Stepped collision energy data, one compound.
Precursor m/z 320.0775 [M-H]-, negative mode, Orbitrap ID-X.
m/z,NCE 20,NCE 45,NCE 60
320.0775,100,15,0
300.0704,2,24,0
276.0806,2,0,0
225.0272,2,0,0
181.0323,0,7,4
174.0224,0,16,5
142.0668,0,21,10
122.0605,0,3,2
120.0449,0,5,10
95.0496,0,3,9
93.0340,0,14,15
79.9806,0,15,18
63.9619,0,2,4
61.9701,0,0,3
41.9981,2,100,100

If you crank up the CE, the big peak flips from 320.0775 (C13H16F2NO4S-) to 41.9981 (CNO-).
FORMULA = C13H17F2NO4S
SMILES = Cc1cc(S(=O)(=O)NC(=O)C2CCCC(F)(F)C2)c(C)o1
